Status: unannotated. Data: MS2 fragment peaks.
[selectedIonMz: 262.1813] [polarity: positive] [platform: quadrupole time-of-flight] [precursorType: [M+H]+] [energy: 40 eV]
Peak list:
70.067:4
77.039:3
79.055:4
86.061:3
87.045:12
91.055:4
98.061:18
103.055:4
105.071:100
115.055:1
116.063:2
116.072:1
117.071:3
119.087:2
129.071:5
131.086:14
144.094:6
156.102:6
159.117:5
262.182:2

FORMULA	C16H23NO2
SMILES	Cc1ccc(CC2CCCN2CCCC(=O)O)cc1
